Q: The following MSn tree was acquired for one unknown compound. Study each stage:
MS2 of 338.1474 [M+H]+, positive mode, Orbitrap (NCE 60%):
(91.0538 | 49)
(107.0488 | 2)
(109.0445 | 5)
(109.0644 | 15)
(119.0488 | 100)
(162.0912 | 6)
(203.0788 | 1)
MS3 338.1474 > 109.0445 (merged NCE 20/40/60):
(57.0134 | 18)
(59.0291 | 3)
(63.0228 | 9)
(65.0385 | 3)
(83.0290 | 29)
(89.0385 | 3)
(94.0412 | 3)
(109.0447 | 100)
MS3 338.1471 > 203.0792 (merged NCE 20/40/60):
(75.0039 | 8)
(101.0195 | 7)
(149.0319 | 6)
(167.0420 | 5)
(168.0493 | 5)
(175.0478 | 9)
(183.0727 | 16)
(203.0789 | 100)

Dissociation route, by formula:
C17H19F3N3O+ -(C8H9NO)-> C9H10F3N2+
Q: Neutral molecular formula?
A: C17H18F3N3O
Q: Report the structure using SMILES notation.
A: c1(C)ccccc1C(=O)NCCn1nc(C(F)(F)F)cc1C1CC1
